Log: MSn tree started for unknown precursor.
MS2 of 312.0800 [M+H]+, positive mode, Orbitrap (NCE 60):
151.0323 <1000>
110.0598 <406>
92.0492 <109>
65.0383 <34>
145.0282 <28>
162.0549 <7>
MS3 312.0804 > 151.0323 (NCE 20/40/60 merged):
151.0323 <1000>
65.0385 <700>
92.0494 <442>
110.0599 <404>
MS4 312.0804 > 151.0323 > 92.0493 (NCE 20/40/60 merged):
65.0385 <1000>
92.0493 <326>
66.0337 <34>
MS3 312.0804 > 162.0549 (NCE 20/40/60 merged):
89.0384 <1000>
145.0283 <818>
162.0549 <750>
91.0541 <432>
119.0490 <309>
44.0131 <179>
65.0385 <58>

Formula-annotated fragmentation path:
C16H14N3O2S+ -(C9H7NO2)-> C7H7N2S+ -(CHNS)-> C6H6N+
C16H14N3O2S+ -(C7H6N2S)-> C9H8NO2+
{"formula": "C16H13N3O2S", "smiles": "Cc1cccc(NC(=S)NC(=O)c2cc3ccccc3o2)n1", "name": "N-[(6-methylpyridin-2-yl)carbamothioyl]-1-benzofuran-2-carboxamide"}
